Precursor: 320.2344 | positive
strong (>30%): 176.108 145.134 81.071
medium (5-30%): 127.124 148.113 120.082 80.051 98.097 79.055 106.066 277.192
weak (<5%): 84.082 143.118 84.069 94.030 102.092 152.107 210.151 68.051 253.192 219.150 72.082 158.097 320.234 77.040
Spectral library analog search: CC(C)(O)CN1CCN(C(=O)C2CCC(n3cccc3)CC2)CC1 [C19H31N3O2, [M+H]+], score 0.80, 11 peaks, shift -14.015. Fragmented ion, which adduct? [M+H]+. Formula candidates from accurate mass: C18H29N3O2 (+3.6 ppm), C15H33N3O2S (-7.0 ppm), C13H27F2N7 (-7.8 ppm); 10 CHNOPSFCl formulas within 10 ppm. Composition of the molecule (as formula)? C18H29N3O2. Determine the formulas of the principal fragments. 176.108 C11H14NO+; 145.134 C7H17N2O+; 81.071 C6H9+. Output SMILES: CC(O)CN1CCN(C(=O)C2CCC(n3cccc3)CC2)CC1. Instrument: Bruker timsTOF Pro 2. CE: 40 eV. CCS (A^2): 183.8.
